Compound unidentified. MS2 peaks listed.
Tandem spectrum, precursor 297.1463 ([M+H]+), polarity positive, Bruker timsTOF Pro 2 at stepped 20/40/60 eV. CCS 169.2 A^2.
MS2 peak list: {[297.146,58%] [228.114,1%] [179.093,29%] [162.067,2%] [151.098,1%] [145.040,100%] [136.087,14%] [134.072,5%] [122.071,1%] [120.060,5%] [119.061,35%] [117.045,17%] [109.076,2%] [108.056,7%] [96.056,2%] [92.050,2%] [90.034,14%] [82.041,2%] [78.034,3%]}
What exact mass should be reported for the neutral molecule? 296.1386. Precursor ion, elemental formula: C15H17N6O+. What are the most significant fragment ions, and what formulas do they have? 179.093 C8H11N4O+, 145.040 C8H5N2O+, 119.061 C7H7N2+. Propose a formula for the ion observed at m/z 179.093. C8H11N4O+. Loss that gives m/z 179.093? C7H6N2. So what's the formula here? C15H16N6O. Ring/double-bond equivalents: 11. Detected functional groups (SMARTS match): amide; pyridine; piperidine; imidazole. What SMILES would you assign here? O=C(c1cnc2ccccn12)N1CCCCC1c1nc[nH]n1. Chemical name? 1-{imidazo[1,2-a]pyridine-3-carbonyl}-2-(1H-1,2,4-triazol-3-yl)piperidine.
